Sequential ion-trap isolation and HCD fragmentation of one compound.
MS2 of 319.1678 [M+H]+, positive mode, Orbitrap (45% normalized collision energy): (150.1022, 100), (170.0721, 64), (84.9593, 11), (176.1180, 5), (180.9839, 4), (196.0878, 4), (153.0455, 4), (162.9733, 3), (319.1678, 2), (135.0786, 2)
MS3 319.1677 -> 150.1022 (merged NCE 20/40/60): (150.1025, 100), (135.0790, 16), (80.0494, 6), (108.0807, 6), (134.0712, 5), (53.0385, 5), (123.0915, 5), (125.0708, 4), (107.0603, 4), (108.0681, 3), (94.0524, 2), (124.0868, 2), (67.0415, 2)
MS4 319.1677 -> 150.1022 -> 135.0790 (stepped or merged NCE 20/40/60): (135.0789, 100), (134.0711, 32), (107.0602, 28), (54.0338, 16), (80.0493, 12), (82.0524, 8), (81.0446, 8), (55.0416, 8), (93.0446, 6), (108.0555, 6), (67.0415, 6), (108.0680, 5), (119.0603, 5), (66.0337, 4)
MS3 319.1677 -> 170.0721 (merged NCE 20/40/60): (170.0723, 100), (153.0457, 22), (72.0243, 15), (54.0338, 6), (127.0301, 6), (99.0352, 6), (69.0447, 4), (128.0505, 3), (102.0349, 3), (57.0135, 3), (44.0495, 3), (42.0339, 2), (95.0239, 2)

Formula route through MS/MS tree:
C15H20FN6O+ -(C7H8FN3O)-> C8H12N3+ -(CH3)-> C7H9N3+
C15H20FN6O+ -(C8H11N3)-> C7H9FN3O+
Question: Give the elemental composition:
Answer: C15H19FN6O
Question: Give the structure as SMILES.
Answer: c1(C)nc(N2CCN(c3ncc(CC)cn3)CC2)[nH]c(=O)c1F
Question: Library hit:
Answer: 2-[4-(5-ethylpyrimidin-2-yl)piperazin-1-yl]-5-fluoro-6-methyl-3,4-dihydropyrimidin-4-one
